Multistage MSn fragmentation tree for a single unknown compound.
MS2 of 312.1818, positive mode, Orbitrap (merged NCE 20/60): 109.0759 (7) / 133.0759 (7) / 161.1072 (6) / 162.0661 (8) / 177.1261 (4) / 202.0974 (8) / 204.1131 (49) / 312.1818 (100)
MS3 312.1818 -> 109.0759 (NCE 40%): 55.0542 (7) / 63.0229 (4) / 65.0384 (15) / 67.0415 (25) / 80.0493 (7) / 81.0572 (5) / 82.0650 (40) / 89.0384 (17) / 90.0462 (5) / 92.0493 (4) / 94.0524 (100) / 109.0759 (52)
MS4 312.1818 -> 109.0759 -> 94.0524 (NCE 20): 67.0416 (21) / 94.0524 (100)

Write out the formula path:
C17H22N5O+ -(C11H13N3O)-> C6H9N2+ -(CH3)-> C5H6N2+
Adduct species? [M+H]+. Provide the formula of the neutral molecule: C17H21N5O. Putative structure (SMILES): CCc1cc(C(=O)NCc2ccnc(N3CCCC3)c2)ncn1.
